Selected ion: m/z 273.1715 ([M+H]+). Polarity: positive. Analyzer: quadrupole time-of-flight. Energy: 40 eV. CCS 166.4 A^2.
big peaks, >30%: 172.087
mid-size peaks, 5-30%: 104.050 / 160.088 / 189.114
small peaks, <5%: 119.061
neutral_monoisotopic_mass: 272.1637. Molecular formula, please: C15H20N4O. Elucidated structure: CC(C)CC(=O)NCCc1nc(-c2ccccc2)n[nH]1.
